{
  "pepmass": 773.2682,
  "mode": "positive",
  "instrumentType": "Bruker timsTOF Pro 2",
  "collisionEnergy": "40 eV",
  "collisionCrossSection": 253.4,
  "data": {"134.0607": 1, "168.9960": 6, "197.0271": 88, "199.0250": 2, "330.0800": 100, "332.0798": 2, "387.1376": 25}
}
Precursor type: [2M+H]+
Which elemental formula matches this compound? C20H22N2O4S
Formula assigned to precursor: C40H45N4O8S2+
Main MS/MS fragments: 387.1376 C20H23N2O4S+; 330.0800 C17H16NO4S+; 197.0271 C9H9O3S+; 168.9960 C7H5O3S+
SMILES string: c1ccc(S(=O)(=O)CC)c(C(=O)Nc2cc(C(=O)NC3CC3)ccc2C)c1
